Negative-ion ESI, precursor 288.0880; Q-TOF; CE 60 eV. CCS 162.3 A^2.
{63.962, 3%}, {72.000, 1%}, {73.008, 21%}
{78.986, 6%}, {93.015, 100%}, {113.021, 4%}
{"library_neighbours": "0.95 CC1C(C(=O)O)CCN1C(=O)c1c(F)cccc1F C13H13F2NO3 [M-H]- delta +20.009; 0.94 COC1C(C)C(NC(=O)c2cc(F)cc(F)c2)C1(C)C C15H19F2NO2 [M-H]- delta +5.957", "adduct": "[M-H]-", "formula": "C13H17F2NO2S", "fragments": "113.021 C6H3F2-; 93.015 C6H2F-; 78.986 CH3O2S-; 73.008 C6H-; 63.962 O2S-", "smiles": "CS(=O)(=O)NC(c1ccc(F)cc1F)C1CCCC1"}
